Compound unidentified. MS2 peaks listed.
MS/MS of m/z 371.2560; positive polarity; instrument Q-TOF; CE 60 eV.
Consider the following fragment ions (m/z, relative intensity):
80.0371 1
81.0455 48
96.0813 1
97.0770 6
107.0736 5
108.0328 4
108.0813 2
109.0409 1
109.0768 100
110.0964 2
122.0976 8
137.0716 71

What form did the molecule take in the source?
[M+H]+
Which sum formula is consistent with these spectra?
C20H30N6O
Identify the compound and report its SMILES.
CCCc1cc(C(=O)N(Cc2nccn2CC)C2CC23CCNCC3)[nH]n1
